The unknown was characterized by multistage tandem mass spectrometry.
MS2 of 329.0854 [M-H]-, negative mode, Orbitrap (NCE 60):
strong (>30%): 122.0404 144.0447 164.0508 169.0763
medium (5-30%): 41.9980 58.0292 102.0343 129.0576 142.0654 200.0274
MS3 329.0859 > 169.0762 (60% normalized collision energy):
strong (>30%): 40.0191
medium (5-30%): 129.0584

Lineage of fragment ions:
C18H15ClFN2O- -(C7H6ClFO)-> C11H9N2-
Question: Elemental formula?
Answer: C18H16ClFN2O
Question: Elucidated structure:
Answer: c1(CCC(=O)NCc2ccc(F)c(Cl)c2)ccc2[nH]ccc2c1
Question: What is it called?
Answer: N-[(3-CHLORO-4-FLUOROPHENYL)METHYL]-3-(1H-INDOL-5-YL)PROPANAMIDE
